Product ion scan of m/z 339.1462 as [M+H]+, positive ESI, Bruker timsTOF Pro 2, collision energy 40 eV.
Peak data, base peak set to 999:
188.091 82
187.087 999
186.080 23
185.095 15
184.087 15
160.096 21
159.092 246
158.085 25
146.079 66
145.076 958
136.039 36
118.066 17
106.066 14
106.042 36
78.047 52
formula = C18H18N4O3
smiles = Cc1cccc2[nH]c(CCC(=O)NCc3ccc([N+](=O)[O-])cc3)nc12
